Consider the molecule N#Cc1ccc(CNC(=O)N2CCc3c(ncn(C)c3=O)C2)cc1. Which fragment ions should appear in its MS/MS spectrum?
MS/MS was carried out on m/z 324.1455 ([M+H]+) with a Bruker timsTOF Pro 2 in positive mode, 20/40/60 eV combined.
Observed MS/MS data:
strong (>30%): 192.0777 [C9H10N3O2+]
medium (5-30%): 65.0390 80.0497 92.0501 116.0502 [C8H6N+] 137.0718 [C7H9N2O+] 149.0717 [C8H9N2O+] 166.0983 [C8H12N3O+] 324.1470 [C17H18N5O2+]
weak (<5%): 89.0390 [C7H5+] 108.0451 [C6H6NO+] 164.0819 [C8H10N3O+]
CCS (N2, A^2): 171.7
